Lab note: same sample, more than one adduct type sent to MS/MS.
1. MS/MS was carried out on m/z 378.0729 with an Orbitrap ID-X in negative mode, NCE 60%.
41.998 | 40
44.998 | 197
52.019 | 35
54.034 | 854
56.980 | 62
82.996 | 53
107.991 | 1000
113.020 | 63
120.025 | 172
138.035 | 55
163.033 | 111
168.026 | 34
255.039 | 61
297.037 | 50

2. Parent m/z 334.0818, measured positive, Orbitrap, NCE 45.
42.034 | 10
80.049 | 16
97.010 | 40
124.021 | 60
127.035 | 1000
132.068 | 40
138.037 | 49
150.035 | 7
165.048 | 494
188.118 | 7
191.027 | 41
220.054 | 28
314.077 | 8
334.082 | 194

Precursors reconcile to 333.0747 from 378.0729 as [M+HCOO]-, 333.0745 from 334.0818 as [M+H]+.
Molecular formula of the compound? C16H13F2N3OS
MS2 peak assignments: from the [M+H]+ precursor, 191.027 C9H7N2OS+; 165.048 C8H9N2S+; 127.035 C7H5F2+
Structure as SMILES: c1cc(F)cc(F)c1CNC(=O)c1cc(-c2cccs2)nn1C
